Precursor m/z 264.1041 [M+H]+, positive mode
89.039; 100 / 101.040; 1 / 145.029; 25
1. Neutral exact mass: 263.0958
2. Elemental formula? C14H14FNO3
3. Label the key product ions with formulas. 145.029 C9H5O2+; 89.039 C4H6FO+
4. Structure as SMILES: O=C(c1cc2ccccc2o1)N1CC(F)CC1CO
5. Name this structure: [(2S,4S)-1-(1-benzofuran-2-carbonyl)-4-fluoropyrrolidin-2-yl]methanol
6. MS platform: Bruker timsTOF Pro 2
7. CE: 60 eV
